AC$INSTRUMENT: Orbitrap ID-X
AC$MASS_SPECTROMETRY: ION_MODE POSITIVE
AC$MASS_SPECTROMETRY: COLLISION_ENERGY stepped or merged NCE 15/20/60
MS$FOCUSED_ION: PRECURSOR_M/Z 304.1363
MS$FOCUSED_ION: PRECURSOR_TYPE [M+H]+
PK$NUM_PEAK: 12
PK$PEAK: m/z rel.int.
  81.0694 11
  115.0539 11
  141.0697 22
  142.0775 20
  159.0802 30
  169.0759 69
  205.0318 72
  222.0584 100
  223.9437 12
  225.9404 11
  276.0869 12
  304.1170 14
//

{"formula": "C17H21NO2S", "smiles": "Cc1ccc2cc(S(=O)(=O)NC3CCCCC3)ccc2c1"}
